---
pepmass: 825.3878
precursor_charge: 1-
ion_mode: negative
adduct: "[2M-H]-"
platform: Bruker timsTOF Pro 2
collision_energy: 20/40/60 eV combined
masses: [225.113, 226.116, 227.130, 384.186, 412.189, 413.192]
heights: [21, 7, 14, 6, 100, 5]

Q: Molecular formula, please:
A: C23H23N7O
Q: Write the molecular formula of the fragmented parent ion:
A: C46H45N14O2-
Q: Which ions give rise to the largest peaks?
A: 412.189 C23H22N7O-, 227.130 C13H15N4-, 225.113 C13H13N4-
Q: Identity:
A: 1-(1-benzyl-1H-1,2,3-triazole-4-carbonyl)-3-(5-phenyl-1H-1,2,4-triazol-3-yl)piperidine
Q: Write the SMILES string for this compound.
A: O=C(c1cn(Cc2ccccc2)nn1)N1CCCC(c2n[nH]c(-c3ccccc3)n2)C1
